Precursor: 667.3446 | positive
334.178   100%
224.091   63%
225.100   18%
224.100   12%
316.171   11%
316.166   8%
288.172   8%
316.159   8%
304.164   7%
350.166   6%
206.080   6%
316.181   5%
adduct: [2M+H]+
formula: C17H23N3O4
precursor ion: C34H47N6O8+
fragments: 334.178 C17H24N3O4+; 316.166 C17H22N3O3+; 304.164 C16H22N3O3+; 288.172 C16H22N3O2+; 224.091 C11H14NO4+; 206.080 C11H12NO3+
smiles: Cc1cc(CO)oc1C(=O)NC1CCOC1c1c(C)nn(C)c1C
instrument: Bruker timsTOF Pro 2
collision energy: 40 eV
ccs: 247.2
